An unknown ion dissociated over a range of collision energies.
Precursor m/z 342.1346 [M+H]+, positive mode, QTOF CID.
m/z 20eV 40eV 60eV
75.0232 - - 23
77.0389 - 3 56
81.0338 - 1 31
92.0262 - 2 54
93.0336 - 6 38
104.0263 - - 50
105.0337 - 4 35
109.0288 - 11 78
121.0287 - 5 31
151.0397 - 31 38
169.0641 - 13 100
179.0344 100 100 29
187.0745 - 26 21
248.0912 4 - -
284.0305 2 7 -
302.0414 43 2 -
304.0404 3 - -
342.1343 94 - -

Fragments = 187.0745 C12H11O2+; 179.0344 C9H7O4+; 151.0397 C8H7O3+; 121.0287 C7H5O2+; 105.0337 C7H5O+; 104.0263 C7H4O+; 93.0336 C6H5O+; 92.0262 C6H4O+
Formula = C19H19NO5
Smiles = O=C(O)COc1cccc(C(=O)N2CCC(Oc3ccccc3)C2)c1
Name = 2-{3-[(3R)-3-phenoxypyrrolidine-1-carbonyl]phenoxy}acetic acid
